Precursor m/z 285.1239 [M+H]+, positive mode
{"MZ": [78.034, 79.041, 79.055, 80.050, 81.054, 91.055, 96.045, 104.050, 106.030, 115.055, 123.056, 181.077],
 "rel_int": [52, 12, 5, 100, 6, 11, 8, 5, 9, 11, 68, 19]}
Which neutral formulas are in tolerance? C16H16N2O3 (+1.9 ppm), C7H21N6O2PS (-6.4 ppm), C9H13FN8O2 (+7.3 ppm), C9H21FN4OS2 (+8.9 ppm); 32 CHNOPSFCl formulas within 10 ppm. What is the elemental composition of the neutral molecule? C16H16N2O3. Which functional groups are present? carboxylic acid, amide, benzene ring, pyridine. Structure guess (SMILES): O=C(NC(CC)(C(=O)O)c1ccccc1)c1cccnc1. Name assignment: 2-phenyl-2-[(pyridin-3-yl)formamido]butanoic acid. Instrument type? Bruker timsTOF Pro 2. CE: 60 eV. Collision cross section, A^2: 173.0.
